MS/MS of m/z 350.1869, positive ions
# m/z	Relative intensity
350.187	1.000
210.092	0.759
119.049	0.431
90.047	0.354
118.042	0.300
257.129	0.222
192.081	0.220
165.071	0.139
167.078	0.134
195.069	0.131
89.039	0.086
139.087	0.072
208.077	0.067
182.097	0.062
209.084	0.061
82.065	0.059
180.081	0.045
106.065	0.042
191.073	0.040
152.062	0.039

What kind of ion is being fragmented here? [M+H]+
Which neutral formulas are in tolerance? C21H23N3O2 (+1.7 ppm), C10H26ClF2N7O2 (-2.4 ppm), C19H22F3N3 (+8.7 ppm), C17H19N9 (+9.4 ppm); 41 CHNOPSFCl formulas within 10 ppm
Top-ranked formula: C21H23N3O2
Fragment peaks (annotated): 257.129 C15H17N2O2+, 210.092 C14H12NO+, 195.069 C13H9NO+, 192.081 C14H10N+, 139.087 C7H11N2O+, 119.049 C8H7O+, 90.047 C7H6+, 89.039 C7H5+
Q: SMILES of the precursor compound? c1c(CN2CCC3C(=O)NCC3C2)cccc1C(=O)Nc1ccccc1
Which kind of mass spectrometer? Bruker timsTOF Pro 2
Which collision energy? 20/40/60 eV combined
Collision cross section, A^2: 197.4
